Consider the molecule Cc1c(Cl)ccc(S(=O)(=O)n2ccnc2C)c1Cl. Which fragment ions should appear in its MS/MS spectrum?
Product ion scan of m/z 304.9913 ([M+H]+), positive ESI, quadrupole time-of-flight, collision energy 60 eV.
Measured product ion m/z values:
- large (>30%): 89.0390 [C7H5+], 123.0003 [C7H4Cl+], 124.0076 [C7H5Cl+], 158.9771
- medium (5-30%): 72.9845, 96.9846, 99.0000, 110.9999 [C6H4Cl+], 132.9613, 146.9771
- small (<5%): 81.0452 [C4H5N2+], 82.0527 [C4H6N2+]
